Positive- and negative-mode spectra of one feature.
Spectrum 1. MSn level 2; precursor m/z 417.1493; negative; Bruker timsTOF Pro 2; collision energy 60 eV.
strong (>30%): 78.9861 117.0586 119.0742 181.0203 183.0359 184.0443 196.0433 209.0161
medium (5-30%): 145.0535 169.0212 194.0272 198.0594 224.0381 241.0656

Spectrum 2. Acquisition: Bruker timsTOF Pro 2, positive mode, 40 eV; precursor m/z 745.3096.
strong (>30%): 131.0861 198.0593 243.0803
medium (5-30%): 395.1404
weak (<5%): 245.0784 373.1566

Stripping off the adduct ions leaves 372.1511 from 417.1493 as [M+HCOO]-, 372.1512 from 745.3096 as [2M+H]+.
Formula	C20H24N2O3S
Fragments	from the [M+HCOO]- precursor, 196.0433 C9H10NO2S-, 181.0203 C8H7NO2S-, 119.0742 C8H9N-, 117.0586 C8H7N-, 78.9861 CH3O2S-
Smiles	Cc1ccc(S(C)(=O)=O)cc1NCC(=O)NC1CCCc2ccccc21
Name	2-[(5-methanesulfonyl-2-methylphenyl)amino]-N-(1,2,3,4-tetrahydronaphthalen-1-yl)acetamide
